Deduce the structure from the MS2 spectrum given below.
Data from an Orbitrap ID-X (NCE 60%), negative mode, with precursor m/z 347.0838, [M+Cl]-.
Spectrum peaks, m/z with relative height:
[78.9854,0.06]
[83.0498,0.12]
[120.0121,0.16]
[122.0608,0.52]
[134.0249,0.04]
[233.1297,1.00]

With [M+Cl]- as the ion type, we get M = 347.0838 - 34.9694 = 312.1144.
Searched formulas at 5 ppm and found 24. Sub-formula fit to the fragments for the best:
C14H20N2O4S +0.1 ppm, 100%
C13H18FN4O2P -2.4 ppm, 88%
C9H21ClN6O2S +2.8 ppm, 71%
C8H21N6O3PS +3.4 ppm, 98%
C11H21FN2O5S -3.6 ppm, 71%
Top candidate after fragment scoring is C14H20N2O4S at +0.1 ppm with RDBE 6.
Annotated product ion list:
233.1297 C13H17N2O2-, loss of CH3ClO2S
134.0249 C7H4NO2-, loss of C7H16ClNO2S
122.0608 C7H8NO-, loss of C7H12ClNO3S
120.0121 C3H6NO2S-, loss of C11H14ClNO2
83.0498 C5H7O-, loss of C9H13ClN2O3S
78.9854 CH3O2S-, loss of C13H17ClN2O2
Pieces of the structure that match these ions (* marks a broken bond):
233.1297 *N1CCCC(C(=O)Nc2ccccc2OC)C1
134.0249 *Oc1ccccc1NC(*)=O
122.0608 *Nc1ccccc1OC
78.9854 *S(C)(=O)=O
In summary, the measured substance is COc1ccccc1NC(=O)C1CCCN(S(C)(=O)=O)C1, of composition C14H20N2O4S.
Other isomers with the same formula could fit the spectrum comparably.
